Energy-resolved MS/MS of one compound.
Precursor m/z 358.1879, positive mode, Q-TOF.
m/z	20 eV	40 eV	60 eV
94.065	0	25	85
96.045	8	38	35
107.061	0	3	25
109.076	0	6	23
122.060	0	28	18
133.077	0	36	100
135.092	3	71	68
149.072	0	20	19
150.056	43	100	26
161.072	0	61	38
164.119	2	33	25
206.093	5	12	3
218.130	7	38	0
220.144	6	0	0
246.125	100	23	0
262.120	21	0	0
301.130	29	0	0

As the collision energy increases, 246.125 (C13H16N3O2+) gives way to 133.077 (C8H9N2+) as the dominant ion.
Question: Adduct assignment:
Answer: [M+H]+
Question: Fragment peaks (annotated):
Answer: 301.130 C15H17N4O3+; 262.120 C13H16N3O3+; 246.125 C13H16N3O2+; 218.130 C12H16N3O+; 206.093 C10H12N3O2+; 164.119 C9H14N3+; 161.072 C9H9N2O+; 150.056 C8H8NO2+
Question: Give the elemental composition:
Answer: C18H23N5O3
Question: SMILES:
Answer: C1(N2C(=O)CC(C(=O)NCc3ncoc3C)C2c2cnn(C)c2C)CC1
